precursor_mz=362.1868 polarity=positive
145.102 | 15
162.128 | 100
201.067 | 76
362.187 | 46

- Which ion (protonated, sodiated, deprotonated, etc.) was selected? [M+H]+
- Possible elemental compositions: C22H23N3O2 (+1.4 ppm), C12H30ClFN5O2P (-4.0 ppm), C17H21F2N7 (-8.7 ppm), C14H30F2NO5P (-9.5 ppm), C12H26F3N5O2S (+9.9 ppm); 59 CHNOPSFCl formulas within 10 ppm
- Best-fit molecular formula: C22H23N3O2
- Fragmentation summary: 201.067 C11H9N2O2+; 162.128 C11H16N+; 145.102 C11H13+
- Double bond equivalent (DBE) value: 13
- Please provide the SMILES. [nH]1c(CCC(=O)N2CCCC2c2ccc(C)cc2)nc2ccccc2c1=O
- Can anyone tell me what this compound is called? 2-{3-[2-(4-methylphenyl)pyrrolidin-1-yl]-3-oxopropyl}-3,4-dihydroquinazolin-4-one
- Instrument: Bruker timsTOF Pro 2
- Collision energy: 20 eV
- Collision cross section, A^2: 191.4
